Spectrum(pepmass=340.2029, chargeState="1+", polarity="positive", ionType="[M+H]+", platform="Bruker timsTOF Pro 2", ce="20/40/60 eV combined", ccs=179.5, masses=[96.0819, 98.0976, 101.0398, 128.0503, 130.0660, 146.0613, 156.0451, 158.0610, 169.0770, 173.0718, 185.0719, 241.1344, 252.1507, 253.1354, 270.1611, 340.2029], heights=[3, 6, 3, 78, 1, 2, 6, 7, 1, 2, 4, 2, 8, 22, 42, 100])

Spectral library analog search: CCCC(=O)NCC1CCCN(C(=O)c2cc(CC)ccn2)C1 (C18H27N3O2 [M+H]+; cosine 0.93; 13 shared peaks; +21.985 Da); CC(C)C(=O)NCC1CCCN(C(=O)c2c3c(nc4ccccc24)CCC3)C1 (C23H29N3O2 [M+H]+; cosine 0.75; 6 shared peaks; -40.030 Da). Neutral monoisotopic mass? 339.1947. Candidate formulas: C14H31Cl2N5 (-0.1 ppm), C13H25N9S (+0.8 ppm), C20H25N3O2 (+2.8 ppm), C15H31FNO4P (-5.5 ppm), C13H30N3O5P (+9.8 ppm); 29 CHNOPSFCl formulas within 10 ppm. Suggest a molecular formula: C20H25N3O2. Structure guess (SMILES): O=C(CCC)NCC1CCCN(C(=O)c2ccc3ccccc3n2)C1.
